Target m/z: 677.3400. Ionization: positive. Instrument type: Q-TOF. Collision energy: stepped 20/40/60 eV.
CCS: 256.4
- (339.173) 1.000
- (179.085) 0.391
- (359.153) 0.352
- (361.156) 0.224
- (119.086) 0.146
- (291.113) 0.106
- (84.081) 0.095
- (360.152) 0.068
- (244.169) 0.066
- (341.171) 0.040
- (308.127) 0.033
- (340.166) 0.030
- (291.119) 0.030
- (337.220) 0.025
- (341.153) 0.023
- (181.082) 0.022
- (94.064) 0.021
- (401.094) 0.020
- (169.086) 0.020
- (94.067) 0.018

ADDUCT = [2M+H]+
FORMULA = C17H26N2O3S
SMILES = CNS(=O)(=O)C1CCCN(C(=O)CCc2ccc(C)cc2C)C1
